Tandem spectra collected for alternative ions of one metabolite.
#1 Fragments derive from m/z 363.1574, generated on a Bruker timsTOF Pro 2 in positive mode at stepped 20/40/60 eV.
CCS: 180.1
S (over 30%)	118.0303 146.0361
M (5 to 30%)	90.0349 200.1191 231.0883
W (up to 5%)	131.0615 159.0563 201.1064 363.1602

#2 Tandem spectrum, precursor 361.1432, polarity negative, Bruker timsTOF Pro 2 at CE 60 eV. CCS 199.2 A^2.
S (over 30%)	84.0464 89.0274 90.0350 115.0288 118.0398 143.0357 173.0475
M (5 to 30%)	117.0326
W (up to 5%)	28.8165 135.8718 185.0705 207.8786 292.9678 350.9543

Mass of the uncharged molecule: 362.1501 from 363.1574 as [M+H]+; 362.1505 from 361.1432 as [M-H]-.
- Formula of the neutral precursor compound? C19H18N6O2
- What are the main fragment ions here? from the [M+H]+ precursor, 231.0883 C11H11N4O2+, 200.1191 C12H14N3+, 146.0361 C7H4N3O+, 118.0303 C7H4NO+, 90.0349 C6H4N+
- Which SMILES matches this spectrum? N#CCc1ccc(NC(=O)CCCNC(=O)c2ccc3[nH]nnc3c2)cc1
